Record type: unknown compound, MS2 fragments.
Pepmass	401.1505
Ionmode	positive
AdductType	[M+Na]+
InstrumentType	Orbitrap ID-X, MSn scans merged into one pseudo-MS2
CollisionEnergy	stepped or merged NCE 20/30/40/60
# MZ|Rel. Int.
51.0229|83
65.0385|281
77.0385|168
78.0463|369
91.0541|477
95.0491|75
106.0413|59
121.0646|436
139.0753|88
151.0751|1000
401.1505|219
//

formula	C19H26N2O4S
smiles	CC(C)CCn1ccc2c(OCC(=O)NC3CCS(=O)(=O)C3)cccc21
name	EiM08-38392
